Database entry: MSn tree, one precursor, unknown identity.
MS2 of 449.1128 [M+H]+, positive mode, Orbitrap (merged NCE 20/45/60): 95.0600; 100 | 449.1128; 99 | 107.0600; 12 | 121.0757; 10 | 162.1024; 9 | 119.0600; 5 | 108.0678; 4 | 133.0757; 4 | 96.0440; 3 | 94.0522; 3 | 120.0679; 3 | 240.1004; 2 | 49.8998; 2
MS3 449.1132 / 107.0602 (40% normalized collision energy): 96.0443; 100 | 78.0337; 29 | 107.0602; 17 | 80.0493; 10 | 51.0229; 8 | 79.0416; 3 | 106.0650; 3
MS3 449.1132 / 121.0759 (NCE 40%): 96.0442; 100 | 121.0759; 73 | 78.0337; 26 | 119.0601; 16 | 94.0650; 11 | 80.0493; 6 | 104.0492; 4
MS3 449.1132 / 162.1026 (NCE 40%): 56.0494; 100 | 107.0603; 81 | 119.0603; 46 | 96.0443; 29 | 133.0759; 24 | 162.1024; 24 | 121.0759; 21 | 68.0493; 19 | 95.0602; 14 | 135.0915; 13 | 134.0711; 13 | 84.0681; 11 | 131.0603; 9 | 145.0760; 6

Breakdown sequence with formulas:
C20H25N4O2S3+, minus C14H18N2O2S3 gives C6H7N2+
C20H25N4O2S3+, minus C13H16N2O2S3 gives C7H9N2+
C20H25N4O2S3+, minus C11H13NO2S3 gives C9H12N3+
- Identify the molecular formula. C20H24N4O2S3
- Structure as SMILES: CC(C)(C)c1csc(-c2csc(S(=O)(=O)N3CCN(c4ccccn4)CC3)c2)n1
- Assigned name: 1-{[4-(4-TERT-BUTYL-1,3-THIAZOL-2-YL)THIOPHEN-2-YL]SULFONYL}-4-(PYRIDIN-2-YL)PIPERAZINE
